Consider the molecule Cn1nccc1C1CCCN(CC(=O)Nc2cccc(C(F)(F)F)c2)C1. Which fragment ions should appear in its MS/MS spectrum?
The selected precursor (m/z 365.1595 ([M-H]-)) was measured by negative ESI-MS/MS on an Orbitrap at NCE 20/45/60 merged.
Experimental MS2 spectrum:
# Intense
365.1593 [C18H20F3N4O-], 160.0373 [C7H5F3N-], 217.0587
# Moderate
229.0586, 200.0322
# Faint
135.0921 [C8H11N2-]
